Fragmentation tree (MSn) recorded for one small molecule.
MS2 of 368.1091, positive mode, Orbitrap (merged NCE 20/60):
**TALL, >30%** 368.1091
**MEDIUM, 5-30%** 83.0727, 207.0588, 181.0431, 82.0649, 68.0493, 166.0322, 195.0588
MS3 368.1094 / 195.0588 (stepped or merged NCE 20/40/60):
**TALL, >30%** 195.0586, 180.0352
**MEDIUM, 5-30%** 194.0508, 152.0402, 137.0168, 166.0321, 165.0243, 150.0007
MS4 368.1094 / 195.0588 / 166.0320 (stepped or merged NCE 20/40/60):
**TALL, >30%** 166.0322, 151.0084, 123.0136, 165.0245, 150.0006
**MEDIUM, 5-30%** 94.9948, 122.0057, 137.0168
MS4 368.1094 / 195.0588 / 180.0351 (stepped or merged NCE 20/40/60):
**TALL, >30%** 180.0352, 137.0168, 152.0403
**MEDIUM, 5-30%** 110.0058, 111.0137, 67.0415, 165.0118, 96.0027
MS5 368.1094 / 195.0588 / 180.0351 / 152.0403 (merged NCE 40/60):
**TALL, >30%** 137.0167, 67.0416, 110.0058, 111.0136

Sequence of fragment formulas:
C16H22N3O3S2+, minus C7H11NO2S gives C9H11N2OS+, minus CH3N gives C8H8NOS+
C16H22N3O3S2+, minus C7H11NO2S gives C9H11N2OS+, minus CH3 gives C8H8N2OS+, minus CO gives C7H8N2S+
- Anyone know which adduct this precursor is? [M+H]+
- Which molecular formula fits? C16H21N3O3S2
- Please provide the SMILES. COc1ccc2sc(N3CCCN(S(=O)(=O)C4CC4)CC3)nc2c1
